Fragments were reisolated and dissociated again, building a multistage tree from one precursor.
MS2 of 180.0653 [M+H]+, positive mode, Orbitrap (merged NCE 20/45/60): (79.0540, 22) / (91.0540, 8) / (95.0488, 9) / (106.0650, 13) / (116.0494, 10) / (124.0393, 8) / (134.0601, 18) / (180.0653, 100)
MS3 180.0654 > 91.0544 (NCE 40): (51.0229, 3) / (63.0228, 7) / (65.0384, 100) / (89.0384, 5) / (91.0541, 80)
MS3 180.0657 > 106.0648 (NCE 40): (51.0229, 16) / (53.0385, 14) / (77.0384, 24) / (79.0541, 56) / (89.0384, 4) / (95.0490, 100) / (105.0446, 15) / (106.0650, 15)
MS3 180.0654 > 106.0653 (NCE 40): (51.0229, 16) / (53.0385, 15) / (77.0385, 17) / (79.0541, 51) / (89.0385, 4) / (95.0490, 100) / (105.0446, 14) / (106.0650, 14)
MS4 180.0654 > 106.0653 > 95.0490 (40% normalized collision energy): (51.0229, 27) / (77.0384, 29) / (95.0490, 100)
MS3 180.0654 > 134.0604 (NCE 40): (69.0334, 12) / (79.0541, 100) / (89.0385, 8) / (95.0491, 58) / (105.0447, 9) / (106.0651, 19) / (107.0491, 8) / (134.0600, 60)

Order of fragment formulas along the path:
C9H10NO3+ -(C2H2O3)-> C7H8N+
C9H10NO3+ -(C2H2O3)-> C7H8N+
C9H10NO3+ -(CH2O2)-> C8H8NO+
1. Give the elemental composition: C9H9NO3
2. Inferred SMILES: O=C(O)c1cc(C2CC2)[nH]c(=O)c1
